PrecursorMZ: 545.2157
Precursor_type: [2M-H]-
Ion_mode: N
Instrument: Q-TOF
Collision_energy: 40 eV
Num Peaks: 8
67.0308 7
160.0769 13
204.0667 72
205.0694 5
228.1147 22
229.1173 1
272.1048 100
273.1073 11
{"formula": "C14H15N3O3", "fragments": "272.1048 C14H14N3O3-; 228.1147 C13H14N3O-; 204.0667 C11H10NO3-", "smiles": "O=C(CCn1cccn1)NCc1cccc(C(=O)O)c1", "name": "3-{[3-(1H-pyrazol-1-yl)propanamido]methyl}benzoic acid"}
